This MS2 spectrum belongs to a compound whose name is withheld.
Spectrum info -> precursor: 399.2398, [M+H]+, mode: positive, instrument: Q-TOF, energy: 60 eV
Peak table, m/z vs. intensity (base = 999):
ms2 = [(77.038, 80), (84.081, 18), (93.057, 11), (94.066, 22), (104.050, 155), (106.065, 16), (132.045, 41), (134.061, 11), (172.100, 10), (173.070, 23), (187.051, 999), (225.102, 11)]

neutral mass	398.2318
precursor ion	C22H31N4O3+
fragments	187.051 C10H7N2O2+, 77.038 C6H5+
diagnostic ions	77.038 = phenyl
formula	C22H30N4O3
rdbe	10
groups	amide, benzene ring, piperidine, pyrazole
smiles	CC(C)COc1cn(-c2ccccc2)nc1C(=O)N1CCC(N(C)C(C)=O)CC1
